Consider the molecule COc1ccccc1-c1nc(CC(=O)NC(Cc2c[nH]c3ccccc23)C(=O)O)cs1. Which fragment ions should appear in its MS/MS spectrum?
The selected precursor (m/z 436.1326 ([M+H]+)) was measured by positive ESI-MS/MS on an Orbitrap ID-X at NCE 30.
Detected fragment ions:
- STRONG: 204.048 / 250.053 / 232.043 / 390.127
- MEDIUM: 203.070 / 204.073 / 159.092 / 188.071 / 436.133 / 372.116 / 206.063 / 249.069 / 232.068 / 259.053 / 231.065 / 169.076
- WEAK: 307.075 / 289.064
